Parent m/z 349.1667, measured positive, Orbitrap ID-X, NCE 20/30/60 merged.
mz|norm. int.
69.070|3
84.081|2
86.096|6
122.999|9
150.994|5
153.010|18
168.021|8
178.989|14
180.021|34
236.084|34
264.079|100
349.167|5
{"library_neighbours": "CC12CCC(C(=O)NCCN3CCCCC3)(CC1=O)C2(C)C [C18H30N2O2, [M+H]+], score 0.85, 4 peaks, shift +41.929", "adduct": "[M+H]+", "candidate_formulas": "C15H23F3N4S (-0.4 ppm), C17H21FN4O3 (-1.0 ppm), C11H22FN8O2P (+2.0 ppm), C10H21FN10OS (-3.0 ppm), C19H25ClN2O2 (-3.0 ppm); 32 CHNOPSFCl formulas within 5 ppm", "formula": "C19H25ClN2O2", "precursor_ion": "C19H26ClN2O2+", "diagnostic_ions": "84.081 = tetrahydropyridinium (piperidine type)", "smiles": "C(=O)(Cc1c(Cl)cccc1C(=O)N1CCCCC1)N1CCCCC1"}
